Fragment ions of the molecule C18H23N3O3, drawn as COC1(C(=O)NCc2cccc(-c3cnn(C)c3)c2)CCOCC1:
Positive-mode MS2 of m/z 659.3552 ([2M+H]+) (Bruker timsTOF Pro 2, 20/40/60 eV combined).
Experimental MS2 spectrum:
> 30 %: m/z 330.180
5–30 %: m/z 171.092,196.170,298.156
Ion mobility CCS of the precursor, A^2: 254.2
